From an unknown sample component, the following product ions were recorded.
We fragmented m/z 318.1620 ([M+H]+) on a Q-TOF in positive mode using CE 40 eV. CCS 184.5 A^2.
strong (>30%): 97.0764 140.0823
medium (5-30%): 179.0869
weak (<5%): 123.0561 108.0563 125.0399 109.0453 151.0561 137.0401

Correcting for [M+H]+, the parent compound comes out at 318.1620 - 1.0073 = 317.1547 Da.
Elemental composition C17H20FN3O2 (+2.4 ppm, RDBE 9), picked from 31 formulas within 10 ppm.
Identify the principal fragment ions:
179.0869 C11H12FO+, loss of C6H9N3O
140.0823 C6H10N3O+, loss of C11H11FO
97.0764 C5H9N2+, loss of C12H12FNO2
Spectrum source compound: Cc1cc(C(=O)NC2CC(C)(C)Oc3cc(F)ccc32)n(C)n1, C17H20FN3O2.
